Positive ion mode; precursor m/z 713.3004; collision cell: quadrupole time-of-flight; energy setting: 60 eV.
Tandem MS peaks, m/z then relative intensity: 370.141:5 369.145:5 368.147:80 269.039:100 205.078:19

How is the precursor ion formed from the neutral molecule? [2M+Na]+. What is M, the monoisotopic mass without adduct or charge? 345.1545. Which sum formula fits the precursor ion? C30H54N6NaO4S4+. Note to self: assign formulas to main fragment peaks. 269.039 C9H14N2NaO2S2+; 205.078 C9H14N2NaS+. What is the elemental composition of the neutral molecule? C15H27N3O2S2. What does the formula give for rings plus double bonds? 4. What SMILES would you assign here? CC1CCCN(S(=O)(=O)NCCc2nc(C(C)(C)C)cs2)C1.
